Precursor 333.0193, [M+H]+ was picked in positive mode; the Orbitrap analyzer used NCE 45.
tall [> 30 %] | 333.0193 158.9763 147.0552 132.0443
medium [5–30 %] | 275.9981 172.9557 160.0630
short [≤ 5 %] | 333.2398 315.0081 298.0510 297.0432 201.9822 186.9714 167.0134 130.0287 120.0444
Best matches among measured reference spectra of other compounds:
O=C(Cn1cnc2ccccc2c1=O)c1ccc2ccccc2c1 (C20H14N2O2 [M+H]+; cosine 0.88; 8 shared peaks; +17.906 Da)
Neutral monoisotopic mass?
332.0119
Which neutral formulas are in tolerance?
C16H10Cl2N2O2 (+0.3 ppm), C7H12ClF3O9 (-0.5 ppm), C12H10F6S2 (-2.4 ppm), C10H10ClF4N2O2P (+4.7 ppm); 60 CHNOPSFCl formulas within 5 ppm
Formula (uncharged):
C16H10Cl2N2O2
Output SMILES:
O=C(Cn1cnc2ccccc2c1=O)c1ccc(Cl)c(Cl)c1
